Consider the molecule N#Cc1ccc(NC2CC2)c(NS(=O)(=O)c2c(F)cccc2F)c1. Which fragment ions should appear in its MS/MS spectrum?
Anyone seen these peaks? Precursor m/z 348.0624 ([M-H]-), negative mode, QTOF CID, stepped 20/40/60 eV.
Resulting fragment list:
73.0092(0.05);93.0152(0.51);113.0216(1.00) [C6H3F2-];142.0406(0.02) [C8H4N3-];176.9827(0.16) [C6H3F2O2S-];223.0548(0.09);328.0569(0.17) [C16H11FN3O2S-];348.0626(0.43) [C16H12F2N3O2S-]
Collision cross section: 174.2
